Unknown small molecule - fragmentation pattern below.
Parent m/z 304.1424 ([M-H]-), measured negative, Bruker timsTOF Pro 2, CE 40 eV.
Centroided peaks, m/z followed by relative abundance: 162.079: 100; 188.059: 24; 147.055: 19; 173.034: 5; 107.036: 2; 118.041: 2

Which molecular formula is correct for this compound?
C14H19N5O3
What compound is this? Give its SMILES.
COC(=O)CCCCC(=O)Nc1cc(-c2nccn2C)n[nH]1
